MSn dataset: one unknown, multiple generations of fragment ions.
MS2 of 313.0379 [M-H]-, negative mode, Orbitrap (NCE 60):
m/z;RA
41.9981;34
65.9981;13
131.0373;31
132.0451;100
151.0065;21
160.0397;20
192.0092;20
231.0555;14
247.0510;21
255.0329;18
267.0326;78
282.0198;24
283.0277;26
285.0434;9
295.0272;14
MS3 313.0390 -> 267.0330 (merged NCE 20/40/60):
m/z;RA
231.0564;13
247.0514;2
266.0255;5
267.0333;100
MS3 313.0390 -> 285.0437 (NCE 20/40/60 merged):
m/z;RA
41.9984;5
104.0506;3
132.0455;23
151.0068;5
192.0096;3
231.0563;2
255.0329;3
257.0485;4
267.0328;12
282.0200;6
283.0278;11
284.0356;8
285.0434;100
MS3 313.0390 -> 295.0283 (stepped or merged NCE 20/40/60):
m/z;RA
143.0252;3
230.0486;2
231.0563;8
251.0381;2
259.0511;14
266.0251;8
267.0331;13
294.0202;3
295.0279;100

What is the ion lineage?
C16H10ClN2O3- -(CH2O2)-> C15H8ClN2O-
C16H10ClN2O3- -(CO)-> C15H10ClN2O2-
C16H10ClN2O3- -(H2O)-> C16H8ClN2O2-
1. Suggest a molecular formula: C16H11ClN2O3
2. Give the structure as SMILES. O=c1[nH]c(Cc2cccc3c2OCO3)nc2cc(Cl)ccc12
